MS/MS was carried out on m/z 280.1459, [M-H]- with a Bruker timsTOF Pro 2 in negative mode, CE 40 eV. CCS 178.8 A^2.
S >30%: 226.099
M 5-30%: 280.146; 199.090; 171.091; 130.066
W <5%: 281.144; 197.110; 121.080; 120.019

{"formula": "C17H19N3O", "smiles": "c1c(C(=O)N2CC3(CC3)C2)n[nH]c1-c1ccc(C)cc1C"}
